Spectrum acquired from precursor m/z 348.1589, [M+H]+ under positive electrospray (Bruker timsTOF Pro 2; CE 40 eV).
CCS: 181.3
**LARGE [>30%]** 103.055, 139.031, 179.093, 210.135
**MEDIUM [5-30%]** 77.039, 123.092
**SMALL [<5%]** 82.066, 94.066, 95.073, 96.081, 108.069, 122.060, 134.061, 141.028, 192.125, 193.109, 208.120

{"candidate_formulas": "C17H22ClN5O (+1.0 ppm), C18H25N3S2 (+7.6 ppm), C13H28Cl2FN3O2 (-7.6 ppm), C16H23F2NO5 (-8.1 ppm); 59 CHNOPSFCl formulas within 10 ppm", "formula": "C17H22ClN5O", "diagnostic_ions": "77.039 = phenyl", "smiles": "CNC(=O)c1nc(C2CCN(C(C)c3ccccc3Cl)CC2)n[nH]1"}
